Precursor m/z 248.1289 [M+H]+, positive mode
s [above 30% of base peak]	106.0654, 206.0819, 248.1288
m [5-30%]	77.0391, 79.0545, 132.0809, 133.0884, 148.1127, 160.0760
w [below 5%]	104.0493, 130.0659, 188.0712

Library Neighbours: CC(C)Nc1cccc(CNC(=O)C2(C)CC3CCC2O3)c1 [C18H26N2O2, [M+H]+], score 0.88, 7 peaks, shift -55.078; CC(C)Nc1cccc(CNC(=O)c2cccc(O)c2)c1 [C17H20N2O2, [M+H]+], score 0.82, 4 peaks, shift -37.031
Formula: C14H17NO3
Fragments: 206.0819 C11H12NO3+; 148.1127 C10H14N+; 106.0654 C7H8N+
Smiles: CC(C)c1ccc(N2CC(C(=O)O)CC2=O)cc1
Instrument: Bruker timsTOF Pro 2
Collision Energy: stepped 20/40/60 eV
Ccs: 160.3
